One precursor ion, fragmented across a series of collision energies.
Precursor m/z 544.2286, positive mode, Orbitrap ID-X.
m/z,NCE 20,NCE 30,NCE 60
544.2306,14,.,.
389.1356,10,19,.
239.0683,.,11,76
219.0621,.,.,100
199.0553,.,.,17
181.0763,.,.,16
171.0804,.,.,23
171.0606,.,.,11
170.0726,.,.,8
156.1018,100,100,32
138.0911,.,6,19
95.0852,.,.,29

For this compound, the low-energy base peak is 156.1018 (C8H14NO2+) and the high-energy base peak is 219.0621 (C13H9F2O+).
1. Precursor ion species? [M+H]+
2. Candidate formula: C28H31F6NO3
3. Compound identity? Autotaxin modulator 1
4. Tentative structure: CC(c1ccc2ccc(OC3CCC(C(F)(F)F)CC3)c(C(F)(F)F)c2c1)N1C2CCC1CC(C(=O)O)C2
